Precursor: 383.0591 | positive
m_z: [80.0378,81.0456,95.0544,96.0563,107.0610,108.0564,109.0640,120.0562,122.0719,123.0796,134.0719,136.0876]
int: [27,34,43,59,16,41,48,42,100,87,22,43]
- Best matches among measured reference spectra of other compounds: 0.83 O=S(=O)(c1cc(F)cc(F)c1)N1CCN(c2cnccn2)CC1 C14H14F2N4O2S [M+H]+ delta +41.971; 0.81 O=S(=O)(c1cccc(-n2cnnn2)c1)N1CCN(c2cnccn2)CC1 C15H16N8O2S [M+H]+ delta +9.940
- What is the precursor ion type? [M+H]+
- neutral_monoisotopic_mass: 382.0503
- Possible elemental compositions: C18H14ClF3N2S (0.0 ppm), C15H15ClN4O4S (+4.1 ppm), C12H17Cl2FN6OS (-7.2 ppm); 201 CHNOPSFCl formulas within 10 ppm
- State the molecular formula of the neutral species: C15H15ClN4O4S
- Sum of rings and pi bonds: 10
- Predicted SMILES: O=C(O)c1cc(Cl)cc(S(=O)(=O)N2CCN(c3cnccn3)CC2)c1
- Instrument: Bruker timsTOF Pro 2
- Collision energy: 60 eV
